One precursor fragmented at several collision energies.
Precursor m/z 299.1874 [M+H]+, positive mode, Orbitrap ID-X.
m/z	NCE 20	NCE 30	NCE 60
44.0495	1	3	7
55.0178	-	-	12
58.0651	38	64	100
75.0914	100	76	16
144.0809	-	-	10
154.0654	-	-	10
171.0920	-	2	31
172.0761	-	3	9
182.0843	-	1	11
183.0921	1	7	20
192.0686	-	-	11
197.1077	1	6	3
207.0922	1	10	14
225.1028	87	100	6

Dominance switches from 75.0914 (C3H11N2+) to 58.0651 (C3H8N+) across the collision energy range.
Major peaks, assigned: 225.1028 C14H13N2O+, 207.0922 C14H11N2+, 192.0686 C13H8N2+, 183.0921 C12H11N2+, 182.0843 C12H10N2+, 171.0920 C11H11N2+, 154.0654 C11H8N+, 75.0914 C3H11N2+. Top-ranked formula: C17H22N4O. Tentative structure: c1ccc(NC(=O)C=C)cc1-c1c[nH]cc1CN(C)CCN.
